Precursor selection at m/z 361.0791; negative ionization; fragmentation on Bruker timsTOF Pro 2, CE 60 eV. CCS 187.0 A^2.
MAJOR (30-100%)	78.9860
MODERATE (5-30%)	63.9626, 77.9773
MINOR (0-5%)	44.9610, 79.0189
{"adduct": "[M-H]-", "formula": "C15H20ClFN2O3S", "fragments": "78.9860 CH3O2S-; 63.9626 O2S-", "groups": "amide; sulfone; aniline nitrogen; benzene ring; pyrrolidine; aryl fluoride; aryl chloride", "smiles": "C1C(NC(=O)CS(=O)(=O)C(C)C)CCN1c1ccc(F)c(Cl)c1"}
